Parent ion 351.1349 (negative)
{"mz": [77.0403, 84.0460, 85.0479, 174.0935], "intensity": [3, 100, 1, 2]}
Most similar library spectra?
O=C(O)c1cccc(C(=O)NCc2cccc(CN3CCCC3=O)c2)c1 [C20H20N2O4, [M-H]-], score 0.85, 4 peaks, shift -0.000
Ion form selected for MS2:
[M-H]-
Possible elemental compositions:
C20H20N2O4 (-0.4 ppm), C17H21FN2O5 (-3.6 ppm), C20H20F4O (-8.1 ppm); 76 CHNOPSFCl formulas within 10 ppm
Write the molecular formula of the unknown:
C20H20N2O4
Molecular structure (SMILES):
O=C(O)c1cccc(CNC(=O)c2cccc(CN3CCCC3=O)c2)c1
Which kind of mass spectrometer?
Bruker timsTOF Pro 2
Which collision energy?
60 eV
Collision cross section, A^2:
186.4
